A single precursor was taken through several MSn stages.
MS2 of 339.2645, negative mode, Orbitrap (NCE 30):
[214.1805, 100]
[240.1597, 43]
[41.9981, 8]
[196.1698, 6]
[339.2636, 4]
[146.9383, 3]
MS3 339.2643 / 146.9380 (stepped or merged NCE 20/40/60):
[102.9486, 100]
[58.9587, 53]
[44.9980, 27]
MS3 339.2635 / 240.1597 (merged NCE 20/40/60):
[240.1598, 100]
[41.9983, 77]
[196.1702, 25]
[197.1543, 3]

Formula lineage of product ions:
C19H35N2O3-, minus C6H13N gives C13H22NO3-
1. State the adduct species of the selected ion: [M-H]-
2. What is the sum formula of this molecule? C19H36N2O3
3. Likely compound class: Lipids and lipid-like molecules > Fatty Acyls > Fatty acids and conjugates
4. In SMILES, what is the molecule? O=C(O)CCCCCCCCCCCNC(=O)NC1CCCCC1
5. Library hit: CUDA
